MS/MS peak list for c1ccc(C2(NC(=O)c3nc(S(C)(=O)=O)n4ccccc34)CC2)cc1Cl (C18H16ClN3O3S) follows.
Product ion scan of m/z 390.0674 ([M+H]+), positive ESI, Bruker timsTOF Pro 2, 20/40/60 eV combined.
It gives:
223.018 100
145.041 6 C8H5N2O+
144.033 4
116.038 4
117.045 4 C7H5N2+
104.038 2
CCS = 194.0
